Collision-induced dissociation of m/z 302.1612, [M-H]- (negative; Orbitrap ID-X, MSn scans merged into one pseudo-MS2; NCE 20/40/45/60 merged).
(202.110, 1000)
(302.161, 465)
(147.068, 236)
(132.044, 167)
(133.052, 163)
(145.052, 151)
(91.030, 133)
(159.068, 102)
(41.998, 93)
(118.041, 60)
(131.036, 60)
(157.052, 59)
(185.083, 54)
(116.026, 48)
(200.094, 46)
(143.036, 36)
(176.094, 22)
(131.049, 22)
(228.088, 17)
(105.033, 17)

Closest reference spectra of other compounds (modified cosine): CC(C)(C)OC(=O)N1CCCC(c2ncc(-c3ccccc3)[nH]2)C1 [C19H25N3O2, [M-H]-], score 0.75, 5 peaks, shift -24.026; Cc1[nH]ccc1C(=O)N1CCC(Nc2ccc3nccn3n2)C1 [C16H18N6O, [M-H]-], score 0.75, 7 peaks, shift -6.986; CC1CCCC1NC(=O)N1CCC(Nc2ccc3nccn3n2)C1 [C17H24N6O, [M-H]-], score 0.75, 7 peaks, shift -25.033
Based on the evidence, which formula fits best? C15H21N5O2
Fragment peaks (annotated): 202.110 C10H12N5-, 159.068 C8H7N4-, 147.068 C7H7N4-, 145.052 C7H5N4-, 133.052 C6H5N4-, 132.044 C6H4N4-, 91.030 C5H3N2-, 41.998 CNO-
Structure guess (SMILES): CC(C)(C)OC(=O)N1CCN(c2ncnc3cc[nH]c23)CC1
